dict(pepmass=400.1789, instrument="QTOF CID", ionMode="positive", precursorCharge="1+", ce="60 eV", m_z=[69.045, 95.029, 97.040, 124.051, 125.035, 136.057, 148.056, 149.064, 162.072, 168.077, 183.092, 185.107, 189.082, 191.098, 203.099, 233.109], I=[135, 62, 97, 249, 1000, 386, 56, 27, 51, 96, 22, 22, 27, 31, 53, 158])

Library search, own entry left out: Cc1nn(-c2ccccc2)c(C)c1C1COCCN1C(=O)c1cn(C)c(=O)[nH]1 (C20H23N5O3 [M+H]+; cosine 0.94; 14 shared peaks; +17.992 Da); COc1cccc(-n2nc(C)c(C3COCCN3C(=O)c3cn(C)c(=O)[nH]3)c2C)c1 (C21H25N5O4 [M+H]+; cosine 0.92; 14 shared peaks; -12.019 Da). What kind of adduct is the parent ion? [M+H]+. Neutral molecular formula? C20H22FN5O3. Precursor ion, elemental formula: C20H23FN5O3+. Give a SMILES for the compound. Cc1nn(-c2ccccc2F)c(C)c1C1COCCN1C(=O)c1cn(C)c(=O)[nH]1.
